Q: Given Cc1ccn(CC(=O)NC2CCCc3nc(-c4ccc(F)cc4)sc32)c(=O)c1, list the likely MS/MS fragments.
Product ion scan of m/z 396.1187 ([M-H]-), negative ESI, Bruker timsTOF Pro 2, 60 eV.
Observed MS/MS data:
92.049 / 3
92.051 / 9
95.051 / 2
108.046 / 100
122.062 / 9
